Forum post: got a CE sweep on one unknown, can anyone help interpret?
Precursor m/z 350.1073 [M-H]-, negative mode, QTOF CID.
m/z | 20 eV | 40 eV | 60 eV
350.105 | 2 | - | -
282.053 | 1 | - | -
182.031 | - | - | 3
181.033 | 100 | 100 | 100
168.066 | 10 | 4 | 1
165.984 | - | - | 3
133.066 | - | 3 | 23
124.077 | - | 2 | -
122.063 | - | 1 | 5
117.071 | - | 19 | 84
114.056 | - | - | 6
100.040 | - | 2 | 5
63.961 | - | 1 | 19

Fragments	181.033 C9H9O2S-; 168.066 C8H10NO3-; 117.071 C9H9-; 63.961 O2S-
Formula	C17H21NO5S
Smiles	C(CC(=O)N1CCCC1C(=O)O)S(=O)(=O)c1ccc2c(c1)CCC2
